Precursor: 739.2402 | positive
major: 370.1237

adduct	[2M+H]+
formula	C16H20FN3O4S
instrument	Bruker timsTOF Pro 2
collision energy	20/40/60 eV combined
ccs	266.4
